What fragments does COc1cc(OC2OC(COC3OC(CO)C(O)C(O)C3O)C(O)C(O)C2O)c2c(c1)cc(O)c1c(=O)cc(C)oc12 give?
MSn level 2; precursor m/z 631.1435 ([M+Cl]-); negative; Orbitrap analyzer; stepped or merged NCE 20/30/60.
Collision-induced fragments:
major, > 30 %: 271.0611 [C15H11O5-]
moderate, 5–30 %: 256.0376 [C14H8O5-]
minor, ≤ 5 %: 631.1476
